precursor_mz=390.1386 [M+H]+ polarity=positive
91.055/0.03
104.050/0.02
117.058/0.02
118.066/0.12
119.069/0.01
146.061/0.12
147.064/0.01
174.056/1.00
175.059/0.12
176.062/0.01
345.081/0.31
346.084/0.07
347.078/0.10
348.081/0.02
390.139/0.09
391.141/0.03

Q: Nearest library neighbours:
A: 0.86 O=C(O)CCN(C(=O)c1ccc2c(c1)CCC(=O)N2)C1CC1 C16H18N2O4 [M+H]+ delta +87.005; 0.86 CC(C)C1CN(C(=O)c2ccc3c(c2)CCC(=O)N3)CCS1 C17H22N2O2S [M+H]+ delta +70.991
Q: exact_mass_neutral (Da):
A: 389.1306
Q: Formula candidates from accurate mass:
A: C20H21ClFN3O2 (+1.8 ppm), C11H20N9O5P (-3.0 ppm), C15H21F2N5O3S (-5.1 ppm); 114 CHNOPSFCl formulas within 10 ppm
Q: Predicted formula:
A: C20H21ClFN3O2
Q: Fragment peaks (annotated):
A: 345.081 C18H15ClFN2O2+; 174.056 C10H8NO2+; 118.066 C8H8N+
Q: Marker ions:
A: 91.055 = benzyl/tropylium
Q: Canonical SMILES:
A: CN(C)C(CNC(=O)c1ccc2c(c1)CCC(=O)N2)c1c(F)cccc1Cl
Q: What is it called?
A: N-[2-(2-chloro-6-fluorophenyl)-2-(dimethylamino)ethyl]-2-oxo-1,2,3,4-tetrahydroquinoline-6-carboxamide
Q: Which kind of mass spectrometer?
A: Bruker timsTOF Pro 2
Q: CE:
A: stepped 20/40/60 eV
Q: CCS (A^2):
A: 195.8
